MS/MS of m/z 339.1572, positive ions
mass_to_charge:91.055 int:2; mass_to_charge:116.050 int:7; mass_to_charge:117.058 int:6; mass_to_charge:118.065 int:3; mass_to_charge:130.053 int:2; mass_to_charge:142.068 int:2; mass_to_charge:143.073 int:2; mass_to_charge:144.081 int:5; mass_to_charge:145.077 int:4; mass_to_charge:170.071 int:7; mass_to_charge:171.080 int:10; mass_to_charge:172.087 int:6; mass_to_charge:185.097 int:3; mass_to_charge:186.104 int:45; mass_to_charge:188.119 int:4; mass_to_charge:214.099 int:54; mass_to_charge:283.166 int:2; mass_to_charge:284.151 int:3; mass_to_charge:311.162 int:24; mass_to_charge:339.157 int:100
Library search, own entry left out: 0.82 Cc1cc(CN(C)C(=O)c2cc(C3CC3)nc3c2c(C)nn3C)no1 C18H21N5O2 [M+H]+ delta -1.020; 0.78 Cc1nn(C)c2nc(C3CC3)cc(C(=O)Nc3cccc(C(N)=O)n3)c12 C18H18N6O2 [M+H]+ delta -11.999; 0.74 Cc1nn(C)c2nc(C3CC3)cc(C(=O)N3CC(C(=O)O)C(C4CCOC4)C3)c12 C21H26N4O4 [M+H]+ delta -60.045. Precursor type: [M+H]+. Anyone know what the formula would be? C17H18N6O2. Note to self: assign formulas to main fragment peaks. 311.162 C16H19N6O+, 214.099 C12H12N3O+, 186.104 C11H12N3+, 172.087 C10H10N3+, 170.071 C10H8N3+. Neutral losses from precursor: CO (carbon monoxide) to 311.162. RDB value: 12. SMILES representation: Cc1nn(C)c2nc(C3CC3)cc(C(=O)Nc3nccn(C)c3=O)c12. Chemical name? 6-cyclopropyl-1,3-dimethyl-N-(4-methyl-3-oxo-3,4-dihydropyrazin-2-yl)-1H-pyrazolo[3,4-b]pyridine-4-carboxamide. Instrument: Bruker timsTOF Pro 2. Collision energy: 20/40/60 eV combined. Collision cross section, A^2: 183.8.
